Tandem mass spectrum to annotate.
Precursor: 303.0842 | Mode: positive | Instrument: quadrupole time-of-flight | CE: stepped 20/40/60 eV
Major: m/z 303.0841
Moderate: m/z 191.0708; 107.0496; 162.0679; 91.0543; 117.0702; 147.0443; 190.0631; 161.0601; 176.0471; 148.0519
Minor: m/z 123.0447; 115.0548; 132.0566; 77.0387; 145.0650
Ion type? [M+H]+
Mass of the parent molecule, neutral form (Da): 302.0766
Parent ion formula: C14H14F3O4+
MS2 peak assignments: 191.0708 C11H11O3+; 176.0471 C10H8O3+; 162.0679 C10H10O2+; 161.0601 C10H9O2+; 148.0519 C9H8O2+; 147.0443 C9H7O2+; 117.0702 C9H9+; 115.0548 C9H7+
Note: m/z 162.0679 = C10H10O2+
Precursor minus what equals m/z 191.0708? C3H3F3O
Diagnostic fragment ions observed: 77.0387 = phenyl
Composition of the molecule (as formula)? C14H13F3O4
How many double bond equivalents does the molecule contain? 7
What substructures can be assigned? alcohol; benzene ring; trifluoromethyl
Give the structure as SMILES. CCc1cc(=O)oc2cc(OCC(O)C(F)(F)F)ccc12
